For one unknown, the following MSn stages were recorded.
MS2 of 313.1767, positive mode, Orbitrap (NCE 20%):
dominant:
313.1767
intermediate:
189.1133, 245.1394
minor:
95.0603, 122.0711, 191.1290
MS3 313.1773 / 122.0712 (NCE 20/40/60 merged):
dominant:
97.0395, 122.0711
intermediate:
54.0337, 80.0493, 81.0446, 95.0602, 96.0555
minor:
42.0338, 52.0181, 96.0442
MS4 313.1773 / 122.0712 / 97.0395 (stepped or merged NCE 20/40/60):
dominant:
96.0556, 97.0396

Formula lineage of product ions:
C16H21N6O+, minus C10H13N3O gives C6H8N3+
1. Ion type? [M+H]+
2. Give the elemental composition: C16H20N6O
3. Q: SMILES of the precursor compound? C(C)(C(=O)N1CC2CN(c3ncccn3)CC2C1)n1cccn1
